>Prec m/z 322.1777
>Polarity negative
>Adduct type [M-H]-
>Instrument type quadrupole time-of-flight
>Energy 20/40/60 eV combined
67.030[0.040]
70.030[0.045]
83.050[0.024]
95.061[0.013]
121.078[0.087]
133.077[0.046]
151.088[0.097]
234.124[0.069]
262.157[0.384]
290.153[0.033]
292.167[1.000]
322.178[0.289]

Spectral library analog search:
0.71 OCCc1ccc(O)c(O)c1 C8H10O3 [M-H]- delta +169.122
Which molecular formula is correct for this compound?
C16H25N3O4
Write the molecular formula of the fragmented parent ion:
C16H24N3O4-
What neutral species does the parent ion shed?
CH2O (formaldehyde) to 292.167
Give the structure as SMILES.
O=C(NCC1CCCOC1c1ccnn1CC)C1(CO)COC1
